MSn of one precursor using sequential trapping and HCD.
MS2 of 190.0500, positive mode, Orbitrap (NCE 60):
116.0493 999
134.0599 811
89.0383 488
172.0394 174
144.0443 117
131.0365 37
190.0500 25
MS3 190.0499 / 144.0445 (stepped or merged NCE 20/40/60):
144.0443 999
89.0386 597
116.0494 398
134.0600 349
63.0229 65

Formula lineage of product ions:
C10H8NO3+, minus CH2O2 gives C9H6NO+
Ion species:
[M+H]+
From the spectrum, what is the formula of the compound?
C10H7NO3
Annotated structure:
O=C(O)c1ccc2cccnc2c1O
